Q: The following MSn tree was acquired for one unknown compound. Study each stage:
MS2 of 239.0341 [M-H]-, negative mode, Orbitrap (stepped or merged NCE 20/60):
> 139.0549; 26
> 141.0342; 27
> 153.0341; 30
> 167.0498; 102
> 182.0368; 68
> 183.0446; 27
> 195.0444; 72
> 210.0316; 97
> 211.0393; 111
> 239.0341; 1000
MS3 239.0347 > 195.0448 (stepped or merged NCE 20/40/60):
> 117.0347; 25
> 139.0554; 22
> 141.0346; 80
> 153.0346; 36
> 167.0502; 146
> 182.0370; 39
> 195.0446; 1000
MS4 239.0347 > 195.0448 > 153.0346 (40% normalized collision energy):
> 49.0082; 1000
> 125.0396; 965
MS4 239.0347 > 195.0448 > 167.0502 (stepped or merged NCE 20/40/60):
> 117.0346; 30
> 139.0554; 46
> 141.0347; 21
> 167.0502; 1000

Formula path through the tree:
C14H7O4- -(CO2)-> C13H7O2- -(C2H2O)-> C11H5O-
C14H7O4- -(CO2)-> C13H7O2- -(CO)-> C12H7O-
- Formula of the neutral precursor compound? C14H8O4
- Inferred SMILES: C1(=O)c2ccc(O)cc2C(=O)c2ccc(O)cc21
- Which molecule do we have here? 2,6-Dihydroxyanthraquinone
